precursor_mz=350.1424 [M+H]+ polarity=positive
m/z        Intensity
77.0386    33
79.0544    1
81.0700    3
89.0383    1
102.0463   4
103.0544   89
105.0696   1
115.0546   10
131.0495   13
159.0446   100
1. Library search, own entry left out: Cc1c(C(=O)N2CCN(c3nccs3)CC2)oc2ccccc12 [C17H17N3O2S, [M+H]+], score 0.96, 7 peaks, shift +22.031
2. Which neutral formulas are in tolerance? C18H23NO4S (+1.0 ppm), C14H22F2N3O3P (-4.5 ppm), C16H20FN5OS (-6.1 ppm), C10H20ClN9O3 (-7.6 ppm), C13H27ClF2NO3P (-9.7 ppm); 62 CHNOPSFCl formulas within 10 ppm
3. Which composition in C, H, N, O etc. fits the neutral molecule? C18H23NO4S
4. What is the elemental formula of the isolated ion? C18H24NO4S+
5. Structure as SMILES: Cc1c(C(=O)N(C)C2CCCCC2S(C)(=O)=O)oc2ccccc12
6. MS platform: Bruker timsTOF Pro 2
7. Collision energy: 60 eV
8. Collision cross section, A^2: 177.9
